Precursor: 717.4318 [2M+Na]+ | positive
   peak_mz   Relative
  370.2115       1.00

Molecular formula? C19H29N3O3. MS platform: Bruker timsTOF Pro 2. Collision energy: 40 eV. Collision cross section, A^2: 283.4.
